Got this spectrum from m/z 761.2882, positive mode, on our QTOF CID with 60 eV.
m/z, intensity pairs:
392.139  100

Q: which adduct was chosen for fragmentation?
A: [2M+Na]+
Q: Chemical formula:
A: C20H20FN3O3
Q: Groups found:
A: amide; methoxy; benzene ring; pyrazole; aryl fluoride
Q: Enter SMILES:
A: COc1ccc(CN(C)C(=O)c2nn(-c3ccccc3)cc2OC)cc1F
Q: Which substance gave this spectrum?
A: N-[(3-fluoro-4-methoxyphenyl)methyl]-4-methoxy-N-methyl-1-phenyl-1H-pyrazole-3-carboxamide
